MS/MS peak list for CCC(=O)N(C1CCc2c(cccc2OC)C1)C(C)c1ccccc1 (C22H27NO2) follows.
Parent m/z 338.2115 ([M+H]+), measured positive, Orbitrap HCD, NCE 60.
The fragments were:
m/z               Intensität [%]
-----------------------------------
105.0696          100
161.0960          59
91.0539           8
74.0597           8
146.0724          7
119.0489          5
79.0539           5
103.0539          4
107.0488          3
121.0646          3
